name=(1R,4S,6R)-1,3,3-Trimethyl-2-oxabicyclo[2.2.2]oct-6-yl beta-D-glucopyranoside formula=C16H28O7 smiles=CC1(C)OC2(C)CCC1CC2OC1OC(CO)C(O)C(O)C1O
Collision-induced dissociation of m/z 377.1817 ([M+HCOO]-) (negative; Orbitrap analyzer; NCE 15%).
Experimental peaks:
strong (>30%): 44.9979 [CHO2-] 377.1802
medium (5-30%): 331.1746 [C16H27O7-]
weak (<5%): 293.0657
